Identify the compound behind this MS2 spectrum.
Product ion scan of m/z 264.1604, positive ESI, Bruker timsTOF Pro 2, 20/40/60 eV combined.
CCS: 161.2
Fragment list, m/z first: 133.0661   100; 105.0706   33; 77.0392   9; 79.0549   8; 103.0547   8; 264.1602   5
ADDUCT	[M+H]+
DIAGNOSTIC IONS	77.0392 = phenyl
FORMULA	C15H21NO3
RDBE	6
SMILES	COCC1CN(C(=O)c2ccc(C)c(C)c2)CCO1
